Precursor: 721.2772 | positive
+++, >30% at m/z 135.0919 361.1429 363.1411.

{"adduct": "[2M+H]+", "neutral_mass": "360.1353", "formula": "C18H21ClN4O2", "smiles": "CC(NC(=O)c1ccccc1Cl)C(=O)NC1CCCc2c1cnn2C", "instrument": "Bruker timsTOF Pro 2", "collision_energy": "20 eV", "ccs": "249.6"}
